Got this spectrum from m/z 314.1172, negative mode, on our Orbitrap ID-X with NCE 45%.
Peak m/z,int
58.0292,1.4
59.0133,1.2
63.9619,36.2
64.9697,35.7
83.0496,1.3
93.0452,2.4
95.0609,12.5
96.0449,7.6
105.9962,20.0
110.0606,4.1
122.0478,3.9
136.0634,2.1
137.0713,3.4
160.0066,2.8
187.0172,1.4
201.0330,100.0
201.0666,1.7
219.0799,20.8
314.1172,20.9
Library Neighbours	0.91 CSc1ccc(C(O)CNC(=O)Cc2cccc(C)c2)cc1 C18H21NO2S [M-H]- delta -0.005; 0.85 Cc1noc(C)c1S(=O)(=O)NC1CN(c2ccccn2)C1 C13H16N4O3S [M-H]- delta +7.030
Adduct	[M-H]-
Formula	C13H21N3O4S
Precursor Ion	C13H20N3O4S-
Smiles	Cc1noc(C)c1S(=O)(=O)NC1CN(C2CCOCC2)C1
